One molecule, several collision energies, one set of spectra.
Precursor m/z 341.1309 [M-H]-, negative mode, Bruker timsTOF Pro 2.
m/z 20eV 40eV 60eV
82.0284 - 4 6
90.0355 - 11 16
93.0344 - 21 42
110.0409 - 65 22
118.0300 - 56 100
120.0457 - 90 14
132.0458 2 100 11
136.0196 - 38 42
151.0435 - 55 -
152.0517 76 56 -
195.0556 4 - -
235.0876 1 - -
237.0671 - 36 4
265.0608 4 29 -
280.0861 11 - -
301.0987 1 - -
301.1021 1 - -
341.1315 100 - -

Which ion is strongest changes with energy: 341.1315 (C19H18FN2O3-) at the low end, 118.0300 (C7H4NO-) at the high end.
fragments: 280.0861 C16H12N2O3-, 265.0608 C15H9N2O3-, 237.0671 C14H9N2O2-, 152.0517 C8H7FNO-, 151.0435 C8H6FNO-, 132.0458 C8H6NO-, 120.0457 C7H6NO-, 118.0300 C7H4NO-
formula: C19H19FN2O3
smiles: C=CCOc1ccccc1CNC(=O)c1cc(NC(C)=O)ccc1F
